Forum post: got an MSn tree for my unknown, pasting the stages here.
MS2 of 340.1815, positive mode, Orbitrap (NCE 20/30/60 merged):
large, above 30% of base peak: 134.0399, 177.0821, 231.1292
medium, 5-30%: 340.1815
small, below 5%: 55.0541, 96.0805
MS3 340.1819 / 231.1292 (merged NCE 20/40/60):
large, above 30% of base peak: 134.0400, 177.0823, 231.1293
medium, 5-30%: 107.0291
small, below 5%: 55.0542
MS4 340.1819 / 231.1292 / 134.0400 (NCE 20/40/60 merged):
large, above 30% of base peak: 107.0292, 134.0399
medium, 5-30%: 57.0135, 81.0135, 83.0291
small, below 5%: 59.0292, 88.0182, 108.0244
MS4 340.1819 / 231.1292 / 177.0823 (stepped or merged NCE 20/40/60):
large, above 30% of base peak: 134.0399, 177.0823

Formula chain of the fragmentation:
C20H23FN3O+, minus C6H7NO gives C14H16FN2+, minus C6H11N gives C8H5FN+
C20H23FN3O+, minus C6H7NO gives C14H16FN2+, minus C4H6 gives C10H10FN2+
{"adduct": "[M+H]+", "formula": "C20H22FN3O", "smiles": "Cc1cc(OCC2CCCN(Cc3ccc(C#N)cc3F)C2)ccn1"}
